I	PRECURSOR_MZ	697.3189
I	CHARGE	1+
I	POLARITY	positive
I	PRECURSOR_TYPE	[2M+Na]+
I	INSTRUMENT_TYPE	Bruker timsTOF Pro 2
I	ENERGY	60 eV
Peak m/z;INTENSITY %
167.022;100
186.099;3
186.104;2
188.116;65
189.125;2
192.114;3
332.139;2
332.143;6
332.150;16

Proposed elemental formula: C17H19N7O. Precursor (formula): C34H38N14NaO2+. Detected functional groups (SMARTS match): amide; benzene ring; pyrrolidine; pyrazole. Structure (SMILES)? n1cc(C)cn1CC1CCCN1C(=O)c1ccccc1-n1cnnn1.
